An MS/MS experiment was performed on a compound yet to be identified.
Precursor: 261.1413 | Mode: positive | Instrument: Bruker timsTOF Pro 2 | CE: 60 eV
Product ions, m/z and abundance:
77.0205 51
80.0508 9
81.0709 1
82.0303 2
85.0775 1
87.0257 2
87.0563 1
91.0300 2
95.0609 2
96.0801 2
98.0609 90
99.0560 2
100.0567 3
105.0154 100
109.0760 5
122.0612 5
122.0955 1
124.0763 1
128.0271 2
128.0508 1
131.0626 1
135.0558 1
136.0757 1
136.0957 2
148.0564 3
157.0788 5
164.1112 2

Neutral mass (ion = [M+H]+): 261.1413 - 1.0073 = 260.1340 Da.
Formula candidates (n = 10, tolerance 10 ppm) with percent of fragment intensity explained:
C12H18F2N2O2 +1.5 ppm, 99%
C15H20N2S -2.7 ppm, 11%
C15H17FN2O +5.9 ppm, 82%
C12H21FN2OS -7.1 ppm, 81%
Checked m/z 77.0205 again - fits C3H3F2+ under C12H18F2N2O2, nothing fits under C15H17FN2O.
Note: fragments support C12H18F2N2O2 best. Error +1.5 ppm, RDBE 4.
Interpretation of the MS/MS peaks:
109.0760 C6H9N2+, loss of C6H10F2O2
105.0154 C4H3F2O+, loss of C8H16N2O
100.0567 C5H7FN+, loss of C7H12FNO2
98.0609 C5H8NO+, loss of C7H11F2NO
77.0205 C3H3F2+, loss of C9H16N2O2
Assign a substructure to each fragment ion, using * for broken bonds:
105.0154 *C(=O)C1CC1(F)F
77.0205 *C1CC1(F)F
In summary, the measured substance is CC(C)CC1C(=O)NCCN1C(=O)C1CC1(F)F, of composition C12H18F2N2O2.
